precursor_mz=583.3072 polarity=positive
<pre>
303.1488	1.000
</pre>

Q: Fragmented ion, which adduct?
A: [2M+Na]+
Q: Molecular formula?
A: C15H21FN2O2
Q: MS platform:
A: Bruker timsTOF Pro 2
Q: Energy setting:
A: stepped 20/40/60 eV
Q: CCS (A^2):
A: 257.2
